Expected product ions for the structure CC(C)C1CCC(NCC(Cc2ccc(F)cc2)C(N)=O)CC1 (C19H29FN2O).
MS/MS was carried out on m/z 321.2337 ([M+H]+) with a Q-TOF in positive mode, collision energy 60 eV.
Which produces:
m/z 67.055 | 8; 69.070 | 100; 70.065 | 11; 79.055 | 3; 81.070 | 13; 83.029 | 4; 83.086 | 80; 84.081 | 3; 103.055 | 10; 109.046 | 66; 115.055 | 40; 121.046 | 6; 123.061 | 20; 133.045 | 9; 135.061 | 39; 142.066 | 2; 149.041 | 6; 154.159 | 2; 170.061 | 4.
